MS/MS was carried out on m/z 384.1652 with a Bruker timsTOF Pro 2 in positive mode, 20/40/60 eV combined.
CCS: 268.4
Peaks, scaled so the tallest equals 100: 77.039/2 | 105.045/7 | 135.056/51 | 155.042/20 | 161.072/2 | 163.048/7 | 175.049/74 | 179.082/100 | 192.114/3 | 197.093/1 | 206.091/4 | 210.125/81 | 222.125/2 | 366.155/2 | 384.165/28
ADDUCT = [M+H]+
FRAGMENTS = 210.125 C10H16N3O2+, 179.082 C9H11N2O2+, 175.049 C7H6F3N2+
FORMULA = C17H20F3N5O2
SMILES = c1(CCN(C)C(=O)c2n[nH]c3c2CC(C)OC3C)nccc(C(F)(F)F)n1
